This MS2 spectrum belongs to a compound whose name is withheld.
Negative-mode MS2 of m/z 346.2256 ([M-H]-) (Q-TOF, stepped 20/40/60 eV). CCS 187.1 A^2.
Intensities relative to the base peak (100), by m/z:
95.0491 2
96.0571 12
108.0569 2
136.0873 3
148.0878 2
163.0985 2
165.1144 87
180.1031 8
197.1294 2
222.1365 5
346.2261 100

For [M-H]- the neutral molecule weighs 346.2256 + 1.0073 = 347.2329.
The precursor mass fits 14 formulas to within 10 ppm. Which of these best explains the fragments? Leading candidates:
C18H29N5O2 +2.2 ppm, 100%
C16H34N3O3P -2.6 ppm, 99%
C13H30ClN9 +4.6 ppm, 97%
Assigned: C18H29N5O2; ppm error +2.2; rings + double bonds 7.
My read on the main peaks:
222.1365 C10H16N5O-, loss of C8H12O
180.1031 C10H14NO2-, loss of C8H14N4
165.1144 C8H13N4-, loss of C10H15NO2
96.0571 C4H6N3-, loss of C14H22N2O2
Annotated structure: 3-cyclopentyl-N-{2-[3-(5-methyl-1H-1,2,4-triazol-3-yl)piperidin-1-yl]-2-oxoethyl}propanamide (C18H29N5O2), Cc1nc(C2CCCN(C(=O)CNC(=O)CCC3CCCC3)C2)n[nH]1
Other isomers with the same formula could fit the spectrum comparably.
